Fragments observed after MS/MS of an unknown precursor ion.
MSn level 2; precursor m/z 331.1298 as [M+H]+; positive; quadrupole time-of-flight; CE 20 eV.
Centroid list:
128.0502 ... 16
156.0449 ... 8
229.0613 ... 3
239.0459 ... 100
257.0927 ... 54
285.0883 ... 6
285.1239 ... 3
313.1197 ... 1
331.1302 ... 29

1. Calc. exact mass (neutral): 330.1216
2. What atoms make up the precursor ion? C17H19N2O5+
3. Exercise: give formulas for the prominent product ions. 257.0927 C14H13N2O3+; 239.0459 C13H7N2O3+; 128.0502 C9H6N+
4. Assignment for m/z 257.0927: C14H13N2O3+
5. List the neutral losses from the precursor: C3H6O2 (C3H6O2 (methyl acetate or propionic acid)) to 257.0927
6. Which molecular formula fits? C17H18N2O5
7. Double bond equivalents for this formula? 10
8. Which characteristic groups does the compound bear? ester, amide, benzene ring, pyridine
9. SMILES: CCOC(=O)C(NC(=O)c1nccc2ccccc12)C(=O)OCC
